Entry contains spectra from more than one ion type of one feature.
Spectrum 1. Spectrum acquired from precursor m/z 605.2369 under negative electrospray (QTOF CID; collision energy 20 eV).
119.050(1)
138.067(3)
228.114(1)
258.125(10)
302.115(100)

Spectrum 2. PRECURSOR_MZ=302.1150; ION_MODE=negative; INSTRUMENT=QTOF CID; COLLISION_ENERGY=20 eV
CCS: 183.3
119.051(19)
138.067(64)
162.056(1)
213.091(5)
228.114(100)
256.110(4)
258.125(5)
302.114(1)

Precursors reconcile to 303.1221 from 605.2369 as [2M-H]-, 303.1223 from 302.1150 as [M-H]-.
Provide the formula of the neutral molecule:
C15H17N3O4
Dominant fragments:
from the [M-H]- precursor, 258.125 C14H16N3O2-, 256.110 C14H14N3O2-, 228.114 C13H14N3O-, 138.067 C6H8N3O-, 119.051 C8H7O-
SMILES:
COc1ccc(CNC(=O)c2cc(C)nn2C)cc1C(=O)O
